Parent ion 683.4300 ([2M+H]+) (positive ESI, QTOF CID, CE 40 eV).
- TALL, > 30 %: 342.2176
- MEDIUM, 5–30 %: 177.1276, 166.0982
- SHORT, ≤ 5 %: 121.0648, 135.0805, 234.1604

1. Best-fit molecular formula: C20H27N3O2
2. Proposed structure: COc1ccccc1C(NC(=O)N(C)Cc1ccncc1)C(C)(C)C
